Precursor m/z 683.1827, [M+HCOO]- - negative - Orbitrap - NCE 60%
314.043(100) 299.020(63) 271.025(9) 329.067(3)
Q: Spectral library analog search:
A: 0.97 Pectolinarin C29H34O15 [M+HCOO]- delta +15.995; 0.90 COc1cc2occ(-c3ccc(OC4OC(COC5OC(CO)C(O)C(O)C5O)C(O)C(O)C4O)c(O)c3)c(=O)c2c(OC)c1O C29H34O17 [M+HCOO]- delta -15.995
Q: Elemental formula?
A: C29H34O16
Q: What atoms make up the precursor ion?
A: C30H35O18-
Q: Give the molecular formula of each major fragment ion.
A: 329.067 C17H13O7-; 314.043 C16H10O7-; 299.020 C15H7O7-; 271.025 C14H7O6-
Q: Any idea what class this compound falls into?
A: Phenylpropanoids and polyketides > Flavonoids
Q: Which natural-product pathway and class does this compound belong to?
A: Shikimates and Phenylpropanoids; Flavonoids; Flavonols
Q: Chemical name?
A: Ombuoside
Q: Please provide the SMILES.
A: COc1cc(O)c2c(=O)c(OC3OC(COC4OC(C)C(O)C(O)C4O)C(O)C(O)C3O)c(-c3ccc(OC)c(O)c3)oc2c1
